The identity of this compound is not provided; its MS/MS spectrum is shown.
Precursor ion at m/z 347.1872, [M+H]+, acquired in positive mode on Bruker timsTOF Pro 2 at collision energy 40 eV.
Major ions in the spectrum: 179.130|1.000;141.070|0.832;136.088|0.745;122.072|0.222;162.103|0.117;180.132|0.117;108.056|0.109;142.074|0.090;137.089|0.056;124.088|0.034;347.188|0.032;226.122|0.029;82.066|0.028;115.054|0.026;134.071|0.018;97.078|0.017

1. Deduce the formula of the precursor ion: C21H23N4O+
2. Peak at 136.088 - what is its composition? C7H10N3+
3. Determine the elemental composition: C21H22N4O
4. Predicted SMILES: O=C(Cc1cccc2ccccc12)N1CCCN(c2cccnn2)CC1
5. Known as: 2-(naphthalen-1-yl)-1-[4-(pyridazin-3-yl)-1,4-diazepan-1-yl]ethan-1-one
